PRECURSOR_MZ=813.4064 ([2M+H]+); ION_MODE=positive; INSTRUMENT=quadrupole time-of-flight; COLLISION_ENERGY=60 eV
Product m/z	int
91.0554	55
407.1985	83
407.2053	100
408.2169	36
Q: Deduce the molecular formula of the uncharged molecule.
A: C23H26N4O3
Q: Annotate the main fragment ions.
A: 91.0554 C7H7+
Q: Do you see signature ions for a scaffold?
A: 91.0554 = benzyl/tropylium
Q: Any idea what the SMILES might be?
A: Cc1nn(Cc2ccccc2)c(C)c1C1COCCN1C(=O)c1cccc(=O)n1C
